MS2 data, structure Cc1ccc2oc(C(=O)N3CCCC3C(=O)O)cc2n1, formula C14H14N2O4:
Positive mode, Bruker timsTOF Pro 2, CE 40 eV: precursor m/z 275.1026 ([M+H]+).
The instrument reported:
mz | Intensity | Annotation
----- | ----- | -----
134.0605 | 999 | C8H8NO+
162.0555 | 904 | C9H8NO2+
106.0659 | 206 | C7H8N+
231.1138 | 154 | C13H15N2O2+
160.0402 | 77 | C9H6NO2+
79.0546 | 60 | 
104.0500 | 55 | C7H6N+
201.1031 | 42 | C12H13N2O+
77.0392 | 39 | 
133.0528 | 33 | C8H7NO+
175.0871 | 32 | C10H11N2O+
247.1082 | 27 | C13H15N2O3+
178.0505 | 25 | 
Ion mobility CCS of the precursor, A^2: 163.9
